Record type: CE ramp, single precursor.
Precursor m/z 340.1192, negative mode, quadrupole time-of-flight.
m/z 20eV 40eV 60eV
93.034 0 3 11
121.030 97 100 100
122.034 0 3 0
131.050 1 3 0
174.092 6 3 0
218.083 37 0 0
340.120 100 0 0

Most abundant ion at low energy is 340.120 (C19H18NO5-); at high energy it is 121.030 (C7H5O2-).
1. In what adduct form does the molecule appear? [M-H]-
2. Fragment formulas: 218.083 C12H12NO3-; 121.030 C7H5O2-; 93.034 C6H5O-
3. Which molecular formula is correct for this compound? C19H19NO5
4. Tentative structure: O=C(O)c1ccccc1CCC(=O)N1CCOc2cc(O)ccc2C1
5. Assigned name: 2-[3-(8-hydroxy-2,3,4,5-tetrahydro-1,4-benzoxazepin-4-yl)-3-oxopropyl]benzoic acid
